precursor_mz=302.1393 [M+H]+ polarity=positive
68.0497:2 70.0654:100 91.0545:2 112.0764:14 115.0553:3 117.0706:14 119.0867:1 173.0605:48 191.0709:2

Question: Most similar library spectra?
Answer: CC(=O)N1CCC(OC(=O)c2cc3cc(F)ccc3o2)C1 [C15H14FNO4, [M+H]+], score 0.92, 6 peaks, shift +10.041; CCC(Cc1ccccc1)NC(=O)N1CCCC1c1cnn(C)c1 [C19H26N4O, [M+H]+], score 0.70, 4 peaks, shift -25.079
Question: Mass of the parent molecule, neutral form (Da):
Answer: 301.1314
Question: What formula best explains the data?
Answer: C17H19NO4
Question: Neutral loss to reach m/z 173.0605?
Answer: C6H11NO2
Question: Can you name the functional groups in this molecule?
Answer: ester, amide, benzene ring, pyrrolidine, furan
Question: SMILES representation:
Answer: Cc1cc2cc(C(=O)OC3CCN(C(C)=O)C3)oc2cc1C
Question: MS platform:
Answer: Bruker timsTOF Pro 2
Question: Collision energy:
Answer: 40 eV
Question: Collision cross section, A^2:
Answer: 182.0
